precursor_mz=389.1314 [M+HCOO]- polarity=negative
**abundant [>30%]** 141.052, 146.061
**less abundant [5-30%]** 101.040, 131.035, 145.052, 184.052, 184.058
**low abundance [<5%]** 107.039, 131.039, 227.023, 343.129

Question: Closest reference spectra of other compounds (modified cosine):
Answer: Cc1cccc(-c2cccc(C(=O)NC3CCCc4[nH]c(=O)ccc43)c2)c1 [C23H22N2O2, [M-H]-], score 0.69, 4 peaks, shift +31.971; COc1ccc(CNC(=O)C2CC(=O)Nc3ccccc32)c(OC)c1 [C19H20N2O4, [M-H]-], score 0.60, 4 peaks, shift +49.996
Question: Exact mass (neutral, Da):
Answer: 344.1336
Question: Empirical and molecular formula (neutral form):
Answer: C19H18F2N2O2
Question: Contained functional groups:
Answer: amide, benzene ring
Question: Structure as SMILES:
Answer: Cc1cccc2oc(CCNC(=O)Cc3cccc(C(F)F)c3)nc12
Question: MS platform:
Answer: Bruker timsTOF Pro 2
Question: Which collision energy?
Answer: stepped 20/40/60 eV
Question: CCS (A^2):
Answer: 194.0
